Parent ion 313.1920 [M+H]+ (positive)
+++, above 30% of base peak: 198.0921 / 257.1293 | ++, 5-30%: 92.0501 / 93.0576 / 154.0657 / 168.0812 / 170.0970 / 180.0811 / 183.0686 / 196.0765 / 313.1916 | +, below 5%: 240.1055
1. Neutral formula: C19H24N2O2
2. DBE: 9
3. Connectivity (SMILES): CC1(C)CC(NCc2cccc(OCc3ccccn3)c2)CO1
4. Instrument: Bruker timsTOF Pro 2
5. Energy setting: stepped 20/40/60 eV
6. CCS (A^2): 169.7
